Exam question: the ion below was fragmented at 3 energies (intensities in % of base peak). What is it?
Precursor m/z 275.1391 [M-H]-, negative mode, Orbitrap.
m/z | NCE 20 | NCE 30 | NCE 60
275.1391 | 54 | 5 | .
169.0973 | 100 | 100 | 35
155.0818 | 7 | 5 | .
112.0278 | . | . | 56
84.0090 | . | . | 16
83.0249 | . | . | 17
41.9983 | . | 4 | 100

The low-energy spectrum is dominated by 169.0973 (C8H13N2O2-), the high-energy spectrum by 41.9983 (CNO-).
Question: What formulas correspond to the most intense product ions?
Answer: 169.0973 C8H13N2O2-; 112.0278 C4H4N2O2-; 84.0090 C3H2NO2-; 83.0249 C3H3N2O-; 41.9983 CNO-
Question: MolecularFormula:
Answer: C15H20N2O3
Question: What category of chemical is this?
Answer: Organic acids and derivatives / Carboxylic acids and derivatives
Question: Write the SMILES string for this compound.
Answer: C(C(C)C)C1NC(=O)C(Cc2ccc(O)cc2)NC1=O
Question: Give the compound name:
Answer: cyclo(L-Tyr-L-Leu)
